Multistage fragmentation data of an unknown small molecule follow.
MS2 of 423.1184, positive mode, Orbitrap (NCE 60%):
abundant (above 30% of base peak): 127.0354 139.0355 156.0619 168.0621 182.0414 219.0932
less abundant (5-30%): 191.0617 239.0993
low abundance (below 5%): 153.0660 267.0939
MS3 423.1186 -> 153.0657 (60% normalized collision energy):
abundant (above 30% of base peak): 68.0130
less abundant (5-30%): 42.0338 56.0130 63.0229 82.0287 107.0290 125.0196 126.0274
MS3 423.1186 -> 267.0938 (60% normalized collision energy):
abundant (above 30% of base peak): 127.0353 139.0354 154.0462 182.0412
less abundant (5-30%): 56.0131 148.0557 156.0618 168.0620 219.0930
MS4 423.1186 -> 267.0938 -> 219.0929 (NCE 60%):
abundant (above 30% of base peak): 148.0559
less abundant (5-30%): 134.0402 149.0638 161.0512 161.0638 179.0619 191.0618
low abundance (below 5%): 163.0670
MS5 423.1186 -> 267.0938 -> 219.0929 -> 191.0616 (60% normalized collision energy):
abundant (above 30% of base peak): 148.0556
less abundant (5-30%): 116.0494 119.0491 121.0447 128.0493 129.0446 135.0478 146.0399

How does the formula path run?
C20H21F2N2O4S+ -(C13H12F2O2S)-> C7H9N2O2+
C20H21F2N2O4S+ -(C7H8O2S)-> C13H13F2N2O2+ -(CHFO)-> C12H12FN2O+ -(C2H4)-> C10H8FN2O+
Precursor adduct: [M+H]+
Write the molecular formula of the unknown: C20H20F2N2O4S
Molecular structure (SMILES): N1C(=O)N(CCCS(=O)(=O)c2ccc(C)cc2)C(=O)C1(C)c1ccc(F)cc1F
Annotated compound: 5-(2,4-difluorophenyl)-5-methyl-3-[3-(4-methylbenzenesulfonyl)propyl]imidazolidine-2,4-dione
